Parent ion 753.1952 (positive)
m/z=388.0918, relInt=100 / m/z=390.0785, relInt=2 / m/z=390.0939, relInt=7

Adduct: [2M+Na]+
Formula: C14H18F3N3O3S
Instrument: Bruker timsTOF Pro 2
Collision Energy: 20 eV
Ccs: 261.0
